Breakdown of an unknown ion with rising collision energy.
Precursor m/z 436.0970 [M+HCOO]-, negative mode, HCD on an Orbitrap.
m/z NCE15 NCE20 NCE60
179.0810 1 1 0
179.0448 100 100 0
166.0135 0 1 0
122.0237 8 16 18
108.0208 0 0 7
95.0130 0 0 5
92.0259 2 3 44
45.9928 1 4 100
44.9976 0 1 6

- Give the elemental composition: C21H17N3O3S
- Inferred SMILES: CN(C(=O)c1ccccc1[N+](=O)[O-])C(c1cccs1)c1c[nH]c2ccccc12
